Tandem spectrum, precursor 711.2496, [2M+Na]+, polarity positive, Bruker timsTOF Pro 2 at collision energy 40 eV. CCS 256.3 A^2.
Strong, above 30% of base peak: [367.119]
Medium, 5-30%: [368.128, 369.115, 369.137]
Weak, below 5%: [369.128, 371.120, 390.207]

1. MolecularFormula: C17H20N4O2S
